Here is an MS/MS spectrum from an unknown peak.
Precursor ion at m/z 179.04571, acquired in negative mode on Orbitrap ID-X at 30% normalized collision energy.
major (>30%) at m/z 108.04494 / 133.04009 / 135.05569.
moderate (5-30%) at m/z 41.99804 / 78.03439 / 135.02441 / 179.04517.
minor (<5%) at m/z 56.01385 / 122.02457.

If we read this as [M-H]-, the neutral should be 179.04571 + 1.0073 = 180.0530 Da.
The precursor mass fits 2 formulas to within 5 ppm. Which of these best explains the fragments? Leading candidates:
C6H10F2N2S -1.6 ppm, 6%
C8H8N2O3 -2.8 ppm, 93%
Under C8H8N2O3, m/z 135.05569 reads as C7H7N2O-; under C6H10F2N2S it has no valid formula.
The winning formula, C8H8N2O3, shows a -2.8 ppm deviation and RDBE 6.
Annotated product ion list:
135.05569 C7H7N2O-, loss of carbon dioxide (CO2)
133.04009 C7H5N2O-, loss of formic acid (or H2O + CO) (CH2O2)
108.04494 C6H6NO-, loss of C2HNO2
78.03439 C5H4N-, loss of C3H3NO3
56.01385 C2H2NO-, loss of C6H5NO2
41.99804 CNO-, loss of C7H7NO2; cyanate
Here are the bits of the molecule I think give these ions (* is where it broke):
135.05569 *CNC(=O)c1cccnc1
133.04009 *CNC(=O)c1cccnc1
108.04494 *C(=O)c1cccnc1
78.03439 *c1cccnc1
Output: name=Nicotinuric acid; formula=C8H8N2O3; smiles=O=C(O)CNC(=O)c1cccnc1
